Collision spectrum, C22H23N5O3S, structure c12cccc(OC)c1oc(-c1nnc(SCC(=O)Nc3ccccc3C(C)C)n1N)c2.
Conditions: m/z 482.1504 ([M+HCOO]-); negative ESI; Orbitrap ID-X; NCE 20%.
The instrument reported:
206.063, 2;
246.033, 3;
261.044, 17;
301.039, 53;
347.150, 36;
362.161, 44;
436.144, 100
